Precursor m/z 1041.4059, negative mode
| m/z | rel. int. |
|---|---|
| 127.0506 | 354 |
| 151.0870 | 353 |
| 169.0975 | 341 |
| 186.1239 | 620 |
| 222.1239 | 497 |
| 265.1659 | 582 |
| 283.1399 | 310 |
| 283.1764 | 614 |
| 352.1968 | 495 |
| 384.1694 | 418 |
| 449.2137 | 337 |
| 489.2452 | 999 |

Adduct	[M+Cl]-
Formula	C43H66N12O12S2
Fragments	151.0870 C8H11N2O-
Class	Organic acids and derivatives > Carboxylic acids and derivatives > Amino acids, peptides, and analogues
Groups	amide, lactam, phenol, primary amine, benzene ring, pyrrolidine
Smiles	CCC(C)C1NC(=O)C(Cc2ccc(O)cc2)NC(=O)C(N)CSSCC(C(=O)N2CCCC2C(=O)NC(CC(C)C)C(=O)NCC(N)=O)NC(=O)C(CC(N)=O)NC(=O)C(CCC(N)=O)NC1=O
Name	oxystin
Reported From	Oxystelma esculentum
Instrument	Orbitrap ID-X, MSn scans merged into one pseudo-MS2
Collision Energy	stepped or merged NCE 20/30/40/60
